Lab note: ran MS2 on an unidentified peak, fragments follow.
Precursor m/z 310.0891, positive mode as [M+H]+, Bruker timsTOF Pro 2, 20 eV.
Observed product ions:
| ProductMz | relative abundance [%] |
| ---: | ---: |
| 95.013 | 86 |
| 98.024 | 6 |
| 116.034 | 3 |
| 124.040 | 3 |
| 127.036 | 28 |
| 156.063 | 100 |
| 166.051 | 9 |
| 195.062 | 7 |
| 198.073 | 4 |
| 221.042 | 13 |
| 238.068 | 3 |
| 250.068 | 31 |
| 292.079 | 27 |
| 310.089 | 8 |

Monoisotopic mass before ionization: 309.0813
Top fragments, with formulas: 292.079 C15H12F2NO3+, 250.068 C13H10F2NO2+, 156.063 C8H8F2N+, 127.036 C7H5F2+, 95.013 C5H3O2+
Formula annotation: C15H13F2NO4
Present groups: carboxylic acid; amide; benzene ring; furan; aryl fluoride
Suggested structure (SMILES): O=C(O)CCN(Cc1cccc(F)c1F)C(=O)c1ccoc1
Proper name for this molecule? 3-{N-[(2,3-difluorophenyl)methyl]-1-(furan-3-yl)formamido}propanoic acid
